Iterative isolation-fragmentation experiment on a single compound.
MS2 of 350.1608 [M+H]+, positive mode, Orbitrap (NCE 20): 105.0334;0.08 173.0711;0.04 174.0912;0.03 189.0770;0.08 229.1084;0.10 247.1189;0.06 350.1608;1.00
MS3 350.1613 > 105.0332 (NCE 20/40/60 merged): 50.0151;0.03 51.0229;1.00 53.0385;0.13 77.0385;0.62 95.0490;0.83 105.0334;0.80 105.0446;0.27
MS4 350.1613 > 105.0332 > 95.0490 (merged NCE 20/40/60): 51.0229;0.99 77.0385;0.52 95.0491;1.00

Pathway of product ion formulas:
C19H20N5O2+ -(C12H15N5O)-> C7H5O+
Question: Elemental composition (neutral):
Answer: C19H19N5O2
Question: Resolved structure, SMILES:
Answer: Cc1noc(-c2cccnc2N2CCC(NC(=O)c3ccccc3)C2)n1
